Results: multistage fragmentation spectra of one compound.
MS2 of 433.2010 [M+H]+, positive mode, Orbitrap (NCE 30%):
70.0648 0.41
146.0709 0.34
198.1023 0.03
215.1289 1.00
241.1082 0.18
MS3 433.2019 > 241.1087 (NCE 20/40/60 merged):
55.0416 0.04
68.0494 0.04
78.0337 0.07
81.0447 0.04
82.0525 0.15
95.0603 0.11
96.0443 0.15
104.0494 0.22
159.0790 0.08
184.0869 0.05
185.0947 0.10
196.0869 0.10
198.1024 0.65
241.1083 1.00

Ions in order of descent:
C20H29N6O3S+ -(C7H16N2O2S)-> C13H13N4O+
- Which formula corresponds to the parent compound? C20H28N6O3S
- Best-matching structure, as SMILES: n1[nH]c(C2CCCN2C(=O)NC2CCN(S(=O)(=O)CC)CC2)nc1-c1ccccc1
